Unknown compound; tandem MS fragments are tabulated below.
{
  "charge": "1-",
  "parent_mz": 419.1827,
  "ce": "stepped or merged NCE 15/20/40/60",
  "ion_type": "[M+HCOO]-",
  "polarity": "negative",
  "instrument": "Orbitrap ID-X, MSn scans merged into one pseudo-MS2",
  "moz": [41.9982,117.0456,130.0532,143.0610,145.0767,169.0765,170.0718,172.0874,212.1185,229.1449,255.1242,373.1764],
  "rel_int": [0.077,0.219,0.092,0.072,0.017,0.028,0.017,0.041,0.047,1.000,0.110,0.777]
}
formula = C21H22N6O
smiles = CN1CCC(NC(=O)Nc2ccc(C#N)cc2)CC1c1nc2ccccc2[nH]1
name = Glasdegib
